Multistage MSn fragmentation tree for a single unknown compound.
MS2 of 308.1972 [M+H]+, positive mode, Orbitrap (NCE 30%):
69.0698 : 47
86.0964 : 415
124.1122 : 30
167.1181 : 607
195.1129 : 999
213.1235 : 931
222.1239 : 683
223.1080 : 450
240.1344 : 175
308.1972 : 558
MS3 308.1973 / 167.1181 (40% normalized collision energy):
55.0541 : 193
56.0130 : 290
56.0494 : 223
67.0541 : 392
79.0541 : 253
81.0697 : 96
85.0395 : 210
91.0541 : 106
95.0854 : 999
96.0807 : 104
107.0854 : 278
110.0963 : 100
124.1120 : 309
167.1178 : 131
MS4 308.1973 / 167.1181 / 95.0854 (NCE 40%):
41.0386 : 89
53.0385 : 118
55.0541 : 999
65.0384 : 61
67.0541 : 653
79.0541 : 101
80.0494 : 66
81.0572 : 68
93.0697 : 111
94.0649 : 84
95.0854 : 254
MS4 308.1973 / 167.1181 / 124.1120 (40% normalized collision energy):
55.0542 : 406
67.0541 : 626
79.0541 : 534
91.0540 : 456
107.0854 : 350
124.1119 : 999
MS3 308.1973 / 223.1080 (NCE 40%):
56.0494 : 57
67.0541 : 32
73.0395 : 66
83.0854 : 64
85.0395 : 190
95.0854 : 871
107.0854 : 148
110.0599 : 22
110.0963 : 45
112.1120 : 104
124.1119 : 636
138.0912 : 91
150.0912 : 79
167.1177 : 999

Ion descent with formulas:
C16H26N3O3+, minus C7H11NO2 gives C9H15N2O+, minus C2H4N2O gives C7H11+
C16H26N3O3+, minus C7H11NO2 gives C9H15N2O+, minus CHNO gives C8H14N+
C16H26N3O3+, minus C5H11N gives C11H15N2O3+
formula	C16H25N3O3
smiles	CC1CCCCC12NC(=O)N(CC(=O)NC1CCCC1)C2=O
